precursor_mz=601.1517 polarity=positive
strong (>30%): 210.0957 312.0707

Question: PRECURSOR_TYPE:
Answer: [2M+Na]+
Question: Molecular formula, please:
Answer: C12H19NO3S2
Question: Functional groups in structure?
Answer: amide, sulfone, thiophene
Question: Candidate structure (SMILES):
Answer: CCN(C(=O)c1cscc1C)C(C)CS(C)(=O)=O
Question: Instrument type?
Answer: Bruker timsTOF Pro 2
Question: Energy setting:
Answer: 20/40/60 eV combined
Question: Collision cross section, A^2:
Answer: 224.9
